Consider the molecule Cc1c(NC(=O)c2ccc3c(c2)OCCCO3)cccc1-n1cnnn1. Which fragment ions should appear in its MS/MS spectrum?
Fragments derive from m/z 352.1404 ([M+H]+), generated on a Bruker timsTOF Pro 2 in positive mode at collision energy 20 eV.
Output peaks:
>30%	177.055
5-30%	324.136,174.067,146.072
<5%	352.143,151.076
Ion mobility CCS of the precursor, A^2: 195.2
